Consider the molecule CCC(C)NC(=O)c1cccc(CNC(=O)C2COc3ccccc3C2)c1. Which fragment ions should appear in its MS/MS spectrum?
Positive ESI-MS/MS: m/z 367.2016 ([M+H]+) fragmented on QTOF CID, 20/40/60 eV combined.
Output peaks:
  79.054 = 5
  91.055 = 30
  105.070 = 15
  106.067 = 8
  119.050 = 64
  133.065 = 17
  134.061 = 36
  190.123 = 12
  195.081 = 9
  207.150 = 22
  294.113 = 100
  367.202 = 62
Collision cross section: 186.7
